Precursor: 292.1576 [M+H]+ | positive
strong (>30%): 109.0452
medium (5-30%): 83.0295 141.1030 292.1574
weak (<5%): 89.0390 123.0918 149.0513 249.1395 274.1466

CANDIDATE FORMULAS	C14H18FN5O (+2.7 ppm), C9H18F5N5 (+7.2 ppm), C9H21N7O2S (+8.9 ppm); 16 CHNOPSFCl formulas within 10 ppm
FORMULA	C14H18FN5O
FRAGMENTS	109.0452 C7H6F+
SMILES	OCC1CCN(c2nnnn2Cc2ccccc2F)CC1
NAME	(1-{1-[(2-fluorophenyl)methyl]-1H-1,2,3,4-tetrazol-5-yl}piperidin-4-yl)methanol
INSTRUMENT	Bruker timsTOF Pro 2
COLLISION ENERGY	stepped 20/40/60 eV
CCS	163.4
